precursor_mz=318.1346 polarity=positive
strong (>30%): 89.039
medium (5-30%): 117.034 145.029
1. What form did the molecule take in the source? [M+H]+
2. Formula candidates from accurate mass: C10H17ClFN9 (-2.0 ppm), C17H19NO5 (+3.2 ppm), C7H18ClF2N9O (-5.6 ppm), C10H19F4N5S (-7.6 ppm); 40 CHNOPSFCl formulas within 10 ppm
3. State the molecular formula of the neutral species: C17H19NO5
4. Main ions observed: 145.029 C9H5O2+, 117.034 C8H5O+
5. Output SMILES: c12ccccc1c(=O)oc(C(=O)N1CC(OC)CC1COC)c2
6. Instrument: Bruker timsTOF Pro 2
7. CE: 60 eV
8. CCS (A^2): 172.0
